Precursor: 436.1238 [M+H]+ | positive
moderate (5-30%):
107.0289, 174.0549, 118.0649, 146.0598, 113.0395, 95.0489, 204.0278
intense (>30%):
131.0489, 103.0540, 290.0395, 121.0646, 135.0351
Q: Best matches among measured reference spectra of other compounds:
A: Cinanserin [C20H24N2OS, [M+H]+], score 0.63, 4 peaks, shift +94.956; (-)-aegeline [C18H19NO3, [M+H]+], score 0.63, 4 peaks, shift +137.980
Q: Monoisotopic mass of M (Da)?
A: 435.1165
Q: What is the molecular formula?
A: C22H18FN5O2S
Q: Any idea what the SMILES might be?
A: NC(=O)c1cccc(CCNC(=O)c2nc(-c3cccs3)n(-c3cccc(F)c3)n2)c1
Q: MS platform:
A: Orbitrap ID-X
Q: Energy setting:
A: 60% (normalized)
